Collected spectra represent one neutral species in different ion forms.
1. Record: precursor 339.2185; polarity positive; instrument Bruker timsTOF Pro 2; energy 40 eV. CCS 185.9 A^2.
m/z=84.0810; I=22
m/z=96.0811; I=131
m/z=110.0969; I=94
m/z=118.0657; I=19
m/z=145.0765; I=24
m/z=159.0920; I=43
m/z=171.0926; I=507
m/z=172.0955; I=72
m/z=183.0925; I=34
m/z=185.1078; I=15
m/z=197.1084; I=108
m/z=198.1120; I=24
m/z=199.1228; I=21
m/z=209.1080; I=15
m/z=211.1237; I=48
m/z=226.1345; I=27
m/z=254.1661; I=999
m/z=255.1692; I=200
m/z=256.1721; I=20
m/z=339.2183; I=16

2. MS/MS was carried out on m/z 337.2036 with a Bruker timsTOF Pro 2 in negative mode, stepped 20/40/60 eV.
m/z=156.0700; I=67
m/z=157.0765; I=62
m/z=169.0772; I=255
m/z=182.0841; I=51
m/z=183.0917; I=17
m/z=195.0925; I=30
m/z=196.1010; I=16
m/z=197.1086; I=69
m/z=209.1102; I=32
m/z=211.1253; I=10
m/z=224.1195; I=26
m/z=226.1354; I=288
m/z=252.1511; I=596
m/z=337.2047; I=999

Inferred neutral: 338.2112 from 339.2185 as [M+H]+; 338.2109 from 337.2036 as [M-H]-
FORMULA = C20H26N4O
FRAGMENTS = from the [M-H]- precursor, 252.1511 C16H18N3-; 226.1354 C14H16N3-; 197.1086 C13H13N2-; 169.0772 C11H9N2-; 156.0700 C10H8N2-
SMILES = CC(C(=O)NC1CC1)N1CCCC(c2nc(-c3ccccc3)c[nH]2)C1
